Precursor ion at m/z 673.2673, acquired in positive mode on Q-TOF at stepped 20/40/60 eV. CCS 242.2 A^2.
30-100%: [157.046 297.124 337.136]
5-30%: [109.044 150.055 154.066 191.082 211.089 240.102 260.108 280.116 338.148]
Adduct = [2M+H]+
Formula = C17H18F2N2O3
Groups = amide, methoxy, aniline nitrogen, benzene ring
Smiles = CNC(=O)c1ccc(OC)c(NCc2ccccc2OC(F)F)c1
